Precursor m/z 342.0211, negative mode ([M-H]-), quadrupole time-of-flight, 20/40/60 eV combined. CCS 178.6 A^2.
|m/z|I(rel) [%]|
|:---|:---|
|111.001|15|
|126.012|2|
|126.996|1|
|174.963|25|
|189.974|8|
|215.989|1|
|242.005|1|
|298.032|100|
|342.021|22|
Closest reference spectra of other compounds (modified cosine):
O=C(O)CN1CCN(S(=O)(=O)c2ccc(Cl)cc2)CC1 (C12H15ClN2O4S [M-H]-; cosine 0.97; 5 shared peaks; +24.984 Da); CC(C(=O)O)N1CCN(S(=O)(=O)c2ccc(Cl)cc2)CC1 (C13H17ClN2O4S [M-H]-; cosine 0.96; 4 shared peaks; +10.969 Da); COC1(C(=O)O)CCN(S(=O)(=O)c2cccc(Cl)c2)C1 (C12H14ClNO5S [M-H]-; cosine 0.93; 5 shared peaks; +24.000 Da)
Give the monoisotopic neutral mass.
343.0281
What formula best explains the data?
C14H14ClNO5S
Top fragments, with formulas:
298.032 C13H13ClNO3S-; 174.963 C6H4ClO2S-; 111.001 C6H4Cl-
Annotated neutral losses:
CO2 (carbon dioxide) to 298.032
Annotated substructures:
carboxylic acid, sulfonamide, benzene ring, aryl chloride
What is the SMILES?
O=C(O)c1ccc(S(=O)(=O)NC2CC3OC2C2CC32)c(Cl)c1
